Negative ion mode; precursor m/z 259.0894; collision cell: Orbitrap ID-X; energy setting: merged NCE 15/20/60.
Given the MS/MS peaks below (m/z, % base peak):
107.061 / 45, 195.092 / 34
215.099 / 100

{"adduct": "[M-H]-", "neutral_mass": "260.0961", "formula": "C14H13FN2O2", "smiles": "Cc1cc(F)c(C(=O)O)cc1-n1cnc(C2CC2)c1"}
